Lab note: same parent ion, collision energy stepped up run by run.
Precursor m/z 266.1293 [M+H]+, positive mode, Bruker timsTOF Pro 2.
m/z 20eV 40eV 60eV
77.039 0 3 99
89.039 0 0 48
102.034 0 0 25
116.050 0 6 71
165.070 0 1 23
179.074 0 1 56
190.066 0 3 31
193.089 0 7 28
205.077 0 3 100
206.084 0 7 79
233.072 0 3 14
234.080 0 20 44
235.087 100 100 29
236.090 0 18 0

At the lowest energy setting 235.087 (C15H11N2O+) is the base peak; at the highest, 205.077 (C14H9N2+) is.
- Assign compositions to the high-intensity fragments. 235.087 C15H11N2O+; 234.080 C15H10N2O+; 233.072 C15H9N2O+; 206.084 C14H10N2+; 205.077 C14H9N2+; 193.089 C14H11N+; 190.066 C14H8N+; 179.074 C13H9N+
- Molecular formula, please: C16H15N3O
- Enter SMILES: c1ccc(C(=O)NC)c(NCc2ccccc2C#N)c1
